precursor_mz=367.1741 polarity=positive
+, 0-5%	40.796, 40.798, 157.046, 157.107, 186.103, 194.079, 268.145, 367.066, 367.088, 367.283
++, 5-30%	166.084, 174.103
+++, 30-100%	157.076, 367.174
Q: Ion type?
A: [M+H]+
Q: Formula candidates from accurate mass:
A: C18H21F3N4O (+0.2 ppm), C15H23ClN8O (-4.1 ppm), C17H26ClF3N2O (-4.8 ppm); 34 CHNOPSFCl formulas within 5 ppm
Q: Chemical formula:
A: C18H21F3N4O
Q: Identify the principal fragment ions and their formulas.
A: 194.079 C8H11F3NO+, 174.103 C10H12N3+, 166.084 C7H11F3N+, 157.076 C10H9N2+
Q: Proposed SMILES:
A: O=C(NCc1ccccc1-n1cccn1)C1CCCN(CC(F)(F)F)C1
Q: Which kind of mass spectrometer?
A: Orbitrap ID-X
Q: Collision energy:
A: NCE 20%
